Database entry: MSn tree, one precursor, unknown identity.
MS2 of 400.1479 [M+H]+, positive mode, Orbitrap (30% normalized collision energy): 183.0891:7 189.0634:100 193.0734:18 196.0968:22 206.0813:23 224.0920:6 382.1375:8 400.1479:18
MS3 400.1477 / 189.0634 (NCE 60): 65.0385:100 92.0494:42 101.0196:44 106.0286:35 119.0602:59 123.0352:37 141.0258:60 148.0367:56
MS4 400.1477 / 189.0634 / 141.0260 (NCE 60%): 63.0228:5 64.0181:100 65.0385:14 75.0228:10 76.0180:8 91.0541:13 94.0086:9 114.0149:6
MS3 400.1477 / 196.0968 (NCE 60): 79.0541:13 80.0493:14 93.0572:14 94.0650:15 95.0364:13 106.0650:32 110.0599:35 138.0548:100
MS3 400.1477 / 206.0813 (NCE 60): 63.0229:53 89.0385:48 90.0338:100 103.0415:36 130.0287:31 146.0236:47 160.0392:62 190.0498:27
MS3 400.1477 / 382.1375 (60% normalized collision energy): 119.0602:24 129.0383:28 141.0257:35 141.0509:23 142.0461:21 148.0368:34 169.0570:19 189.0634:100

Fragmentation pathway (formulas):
C18H21F3N3O4+, minus C10H13NO4 gives C8H8F3N2+, minus C2H5F gives C6H3F2N2+
C18H21F3N3O4+, minus C8H7F3N2O gives C10H14NO3+
C18H21F3N3O4+, minus C7H9F3N2O gives C11H12NO3+
C18H21F3N3O4+, minus H2O gives C18H19F3N3O3+
FORMULA	C18H20F3N3O4
SMILES	COc1cc(NC(=O)Cn2nc(C(F)(F)F)c3c2CCC3)cc(OC)c1OC
